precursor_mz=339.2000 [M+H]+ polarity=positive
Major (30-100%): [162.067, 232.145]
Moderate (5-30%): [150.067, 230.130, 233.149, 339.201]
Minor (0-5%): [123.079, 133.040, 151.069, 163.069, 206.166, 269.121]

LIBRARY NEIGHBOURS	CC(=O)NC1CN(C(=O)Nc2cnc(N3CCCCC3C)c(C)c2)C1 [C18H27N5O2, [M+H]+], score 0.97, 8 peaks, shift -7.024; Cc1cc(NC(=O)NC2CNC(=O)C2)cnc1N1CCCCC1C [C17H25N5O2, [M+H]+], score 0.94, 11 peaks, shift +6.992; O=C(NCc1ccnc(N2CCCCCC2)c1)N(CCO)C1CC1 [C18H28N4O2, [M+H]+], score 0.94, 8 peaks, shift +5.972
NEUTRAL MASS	338.1918
CANDIDATE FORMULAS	C12H22N10O2 (0.0 ppm), C17H24F2N4O (+2.7 ppm), C13H31N4O2PS (+6.5 ppm), C16H28F2O5 (+6.6 ppm), C12H27FN6O2S (+8.0 ppm); 27 CHNOPSFCl formulas within 10 ppm
FORMULA	C17H24F2N4O
SMILES	C1(F)(F)CC(NC(=O)Nc2cnc(N3CCCCC3C)c(C)c2)C1
NAME	3-(3,3-difluorocyclobutyl)-1-[5-methyl-6-(2-methylpiperidin-1-yl)pyridin-3-yl]urea
INSTRUMENT	Bruker timsTOF Pro 2
COLLISION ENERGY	40 eV
CCS	187.9
